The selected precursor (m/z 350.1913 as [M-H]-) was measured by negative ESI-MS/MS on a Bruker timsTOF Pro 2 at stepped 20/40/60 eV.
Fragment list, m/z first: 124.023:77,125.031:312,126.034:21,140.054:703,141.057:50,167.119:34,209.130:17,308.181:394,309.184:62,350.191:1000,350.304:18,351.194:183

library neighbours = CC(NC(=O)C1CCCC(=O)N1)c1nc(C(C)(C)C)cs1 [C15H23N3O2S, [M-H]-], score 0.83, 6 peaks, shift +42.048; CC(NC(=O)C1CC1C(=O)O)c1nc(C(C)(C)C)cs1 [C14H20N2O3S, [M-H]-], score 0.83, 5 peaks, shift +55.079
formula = C18H29N3O2S
fragments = 308.181 C16H26N3OS-; 167.119 C9H15N2O-; 140.054 C7H10NS-; 125.031 C6H7NS-; 124.023 C6H6NS-
smiles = C(C)(=O)NC(CC1CCC1)C(=O)NC(C)c1nc(C(C)(C)C)cs1
